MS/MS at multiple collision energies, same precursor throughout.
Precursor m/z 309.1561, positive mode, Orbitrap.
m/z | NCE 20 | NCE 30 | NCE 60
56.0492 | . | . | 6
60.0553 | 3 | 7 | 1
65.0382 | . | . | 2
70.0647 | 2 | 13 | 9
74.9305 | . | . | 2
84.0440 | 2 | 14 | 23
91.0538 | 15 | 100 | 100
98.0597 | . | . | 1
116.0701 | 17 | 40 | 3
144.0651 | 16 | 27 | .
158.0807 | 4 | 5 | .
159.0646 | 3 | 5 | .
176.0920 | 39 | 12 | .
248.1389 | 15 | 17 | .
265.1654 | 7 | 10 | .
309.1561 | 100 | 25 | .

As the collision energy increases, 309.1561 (C14H21N4O4+) gives way to 91.0538 (C7H7+) as the dominant ion.
Q: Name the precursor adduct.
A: [M+H]+
Q: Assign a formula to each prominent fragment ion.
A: 248.1389 C13H18N3O2+, 176.0920 C7H14NO4+, 144.0651 C6H10NO3+, 116.0701 C5H10NO2+, 91.0538 C7H7+, 84.0440 C4H6NO+, 70.0647 C4H8N+
Q: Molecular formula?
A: C14H20N4O4
Q: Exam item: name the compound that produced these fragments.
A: (2S)-5-carbamimidamido-2-(phenylmethoxycarbonylamino)pentanoic acid
Q: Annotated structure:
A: NC(N)=NCCCC(NC(=O)OCc1ccccc1)C(=O)O
